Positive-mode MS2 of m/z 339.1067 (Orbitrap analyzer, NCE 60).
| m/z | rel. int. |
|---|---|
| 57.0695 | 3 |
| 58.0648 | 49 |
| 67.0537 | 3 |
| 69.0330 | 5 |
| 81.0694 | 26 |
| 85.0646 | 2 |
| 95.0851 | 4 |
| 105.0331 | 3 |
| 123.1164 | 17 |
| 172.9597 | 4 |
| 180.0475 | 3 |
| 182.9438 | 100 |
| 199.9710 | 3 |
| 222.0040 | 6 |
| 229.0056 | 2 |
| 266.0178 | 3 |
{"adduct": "[M+H]+", "precursor_ion": "C16H24BrN2O+", "fragments": "182.9438 C7H4BrO+, 123.1164 C9H15+, 81.0694 C6H9+, 69.0330 C4H5O+, 58.0648 C3H8N+", "diagnostic_ions": "105.0331 = benzoyl, 57.0695 = butyl cation", "formula": "C16H23BrN2O", "name": "3-bromo-N-(2,2,6,6-tetramethylpiperidin-4-yl)benzamide", "smiles": "CC1(C)CC(NC(=O)c2cccc(Br)c2)CC(C)(C)N1"}
